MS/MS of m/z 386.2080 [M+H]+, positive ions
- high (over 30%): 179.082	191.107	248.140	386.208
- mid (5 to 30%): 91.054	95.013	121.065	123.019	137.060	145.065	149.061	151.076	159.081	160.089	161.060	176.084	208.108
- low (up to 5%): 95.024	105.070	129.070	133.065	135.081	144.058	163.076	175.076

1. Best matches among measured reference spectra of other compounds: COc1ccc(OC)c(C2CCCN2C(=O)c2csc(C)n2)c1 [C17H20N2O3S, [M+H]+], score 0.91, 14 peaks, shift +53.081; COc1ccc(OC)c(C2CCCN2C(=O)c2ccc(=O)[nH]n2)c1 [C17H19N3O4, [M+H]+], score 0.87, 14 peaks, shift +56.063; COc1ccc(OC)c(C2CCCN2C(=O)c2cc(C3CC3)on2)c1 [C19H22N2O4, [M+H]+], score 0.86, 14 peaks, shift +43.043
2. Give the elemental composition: C21H27N3O4
3. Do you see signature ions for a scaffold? 91.054 = benzyl/tropylium
4. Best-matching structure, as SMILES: CCCCn1nc(C(=O)N2CCCC2c2cc(OC)ccc2OC)ccc1=O
5. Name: 2-butyl-6-[2-(2,5-dimethoxyphenyl)pyrrolidine-1-carbonyl]-2,3-dihydropyridazin-3-one
6. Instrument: Bruker timsTOF Pro 2
7. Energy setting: 20/40/60 eV combined
8. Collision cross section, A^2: 197.2
